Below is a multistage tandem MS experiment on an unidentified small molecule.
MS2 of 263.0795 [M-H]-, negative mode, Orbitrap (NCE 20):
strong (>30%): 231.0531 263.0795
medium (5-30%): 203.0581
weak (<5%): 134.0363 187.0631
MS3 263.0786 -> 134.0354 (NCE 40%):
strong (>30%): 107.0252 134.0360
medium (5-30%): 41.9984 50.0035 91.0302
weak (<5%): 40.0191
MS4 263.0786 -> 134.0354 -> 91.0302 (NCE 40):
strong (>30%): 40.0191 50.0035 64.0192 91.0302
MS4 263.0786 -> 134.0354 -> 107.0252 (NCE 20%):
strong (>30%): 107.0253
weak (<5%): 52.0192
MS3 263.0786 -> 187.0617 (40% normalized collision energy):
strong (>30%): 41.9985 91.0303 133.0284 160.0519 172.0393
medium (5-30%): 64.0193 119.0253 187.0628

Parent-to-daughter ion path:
C11H11N4O4- -(C5H7NO3)-> C6H4N3O- -(CHNO)-> C5H3N2-
C11H11N4O4- -(C5H7NO3)-> C6H4N3O- -(CHN)-> C5H3N2O-
C11H11N4O4- -(C2H4O3)-> C9H7N4O-
Elemental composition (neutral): C11H12N4O4. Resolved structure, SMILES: N(C(=O)c1ccc2[nH]c(=O)[nH]c2n1)C(C)C(=O)OC. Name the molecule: methyl (2S)-2-({2-oxo-1H,2H,3H-imidazo[4,5-b]pyridin-5-yl}formamido)propanoate.
